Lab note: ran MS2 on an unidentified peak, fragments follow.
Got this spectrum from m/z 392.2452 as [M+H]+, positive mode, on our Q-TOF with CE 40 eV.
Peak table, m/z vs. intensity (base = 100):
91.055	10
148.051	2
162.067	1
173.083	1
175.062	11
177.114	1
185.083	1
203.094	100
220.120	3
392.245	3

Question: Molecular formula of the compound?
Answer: C23H29N5O
Question: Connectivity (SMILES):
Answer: CCn1cc(-c2nn(C)cc2C(=O)NCC2(Cc3ccccc3)CCCC2)cn1
